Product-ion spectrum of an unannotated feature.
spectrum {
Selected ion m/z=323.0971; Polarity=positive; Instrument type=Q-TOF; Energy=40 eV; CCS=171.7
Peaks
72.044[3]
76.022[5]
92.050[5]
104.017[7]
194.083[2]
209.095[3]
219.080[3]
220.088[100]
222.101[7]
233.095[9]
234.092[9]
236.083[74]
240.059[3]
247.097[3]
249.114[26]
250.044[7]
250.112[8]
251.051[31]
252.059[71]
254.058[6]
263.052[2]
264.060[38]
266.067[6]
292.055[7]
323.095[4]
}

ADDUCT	[M+H]+
NEUTRAL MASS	322.0888
PRECURSOR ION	C17H15N4OS+
FRAGMENTS	264.060 C15H10N3S+; 252.059 C14H10N3S+; 250.044 C14H8N3S+; 220.088 C14H10N3+; 104.017 C3H6NOS+
FORMULA	C17H14N4OS
RDBE	13
GROUPS	amide; thioether; benzene ring; imidazole; pyrimidine
SMILES	c12ccccc1n1c(SCC(=O)NC)nc3ccccc3c1n2
